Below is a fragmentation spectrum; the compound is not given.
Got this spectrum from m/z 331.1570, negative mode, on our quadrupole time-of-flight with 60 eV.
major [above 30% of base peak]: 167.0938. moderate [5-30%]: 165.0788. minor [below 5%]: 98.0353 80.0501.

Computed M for [M-H]-: 331.1570 + 1.0073 = 332.1643
Elemental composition C17H21FN4O2 (-1.7 ppm, RDBE 9), picked from 42 formulas within 10 ppm.
Interpreting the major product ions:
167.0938 C7H11N4O-, loss of C10H9FO
98.0353 C3H4N3O-, loss of C14H16FNO
Interpreted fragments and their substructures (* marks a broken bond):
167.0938 *N1CCCC(c2nc(=O)[nH][nH]2)C1
98.0353 *C(*)c1nc(=O)[nH][nH]1
Top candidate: 5-{1-[3-(4-fluorophenyl)butanoyl]piperidin-3-yl}-2,3-dihydro-1H-1,2,4-triazol-3-one, C17H21FN4O2, SMILES CC(CC(=O)N1CCCC(c2nc(=O)[nH][nH]2)C1)c1ccc(F)cc1
Without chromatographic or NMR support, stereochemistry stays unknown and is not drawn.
